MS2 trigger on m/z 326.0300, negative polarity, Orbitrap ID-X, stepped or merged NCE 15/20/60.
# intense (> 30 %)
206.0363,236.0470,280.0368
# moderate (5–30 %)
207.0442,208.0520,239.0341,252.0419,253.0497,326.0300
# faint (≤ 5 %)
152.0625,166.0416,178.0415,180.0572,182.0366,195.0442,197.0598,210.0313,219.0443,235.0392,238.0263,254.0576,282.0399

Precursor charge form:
[M-H]-
Formulas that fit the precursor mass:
C16H9NO7 (-1.9 ppm), C7H14ClF3N3O4P (+3.1 ppm), C13H9F3N3O2P (-3.6 ppm), C10H14ClNO9 (+4.8 ppm); 45 CHNOPSFCl formulas within 5 ppm
Suggest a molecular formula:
C16H9NO7
Annotate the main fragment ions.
280.0368 C16H8O5-, 252.0419 C15H8O4-, 239.0341 C14H7O4-, 236.0470 C15H8O3-, 235.0392 C15H7O3-, 208.0520 C14H8O2-, 207.0442 C14H7O2-, 206.0363 C14H6O2-
Class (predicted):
Benzenoids > Phenanthrenes and derivatives
functional_groups:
carboxylic acid, phenol, nitro, benzene ring
Substance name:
Aristolochic acid C
What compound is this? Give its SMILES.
c1c(O)ccc2cc([N+](=O)[O-])c3c(C(=O)O)cc4c(c3c12)OCO4
Best-documented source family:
Aristolochiaceae
